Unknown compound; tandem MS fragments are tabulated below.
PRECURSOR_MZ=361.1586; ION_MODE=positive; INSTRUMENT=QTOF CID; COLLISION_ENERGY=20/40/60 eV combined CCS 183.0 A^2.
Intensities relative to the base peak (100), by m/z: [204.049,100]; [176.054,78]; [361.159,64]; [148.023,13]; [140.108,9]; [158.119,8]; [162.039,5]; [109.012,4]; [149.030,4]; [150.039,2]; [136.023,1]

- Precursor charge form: [M+H]+
- Provide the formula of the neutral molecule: C19H24N2O3S
- Which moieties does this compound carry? carboxylic acid, amide, benzene ring, piperidine, thiazole
- Name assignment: 3-{1-[4-(1,3-benzothiazol-2-yl)butanoyl]piperidin-2-yl}propanoic acid
- What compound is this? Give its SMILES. O=C(O)CCC1CCCCN1C(=O)CCCc1nc2ccccc2s1
